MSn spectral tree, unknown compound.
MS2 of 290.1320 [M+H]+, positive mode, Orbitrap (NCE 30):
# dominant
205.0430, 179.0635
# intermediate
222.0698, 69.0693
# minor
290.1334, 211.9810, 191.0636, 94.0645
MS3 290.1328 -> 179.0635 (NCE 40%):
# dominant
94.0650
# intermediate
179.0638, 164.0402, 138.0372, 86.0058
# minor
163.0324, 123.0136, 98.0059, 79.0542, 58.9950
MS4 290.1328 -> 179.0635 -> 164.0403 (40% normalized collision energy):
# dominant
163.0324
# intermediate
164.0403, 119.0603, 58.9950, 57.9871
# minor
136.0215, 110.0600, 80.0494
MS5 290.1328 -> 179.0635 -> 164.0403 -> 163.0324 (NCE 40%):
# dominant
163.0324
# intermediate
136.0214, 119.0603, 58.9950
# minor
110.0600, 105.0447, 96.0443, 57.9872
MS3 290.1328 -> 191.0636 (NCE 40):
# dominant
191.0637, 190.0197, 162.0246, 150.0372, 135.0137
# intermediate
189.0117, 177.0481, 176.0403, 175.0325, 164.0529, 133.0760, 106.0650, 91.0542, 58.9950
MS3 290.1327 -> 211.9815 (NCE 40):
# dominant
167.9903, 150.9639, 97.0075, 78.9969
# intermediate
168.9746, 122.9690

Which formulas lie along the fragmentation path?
C15H20N3OS+ -(C6H9NO)-> C9H11N2S+ -(CH3)-> C8H8N2S+ -(H)-> C8H7N2S+
Q: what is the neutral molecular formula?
C15H19N3OS
Structure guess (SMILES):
Cc1cc(C(=O)NC2(C)CCC2)c(C)n1-c1nccs1
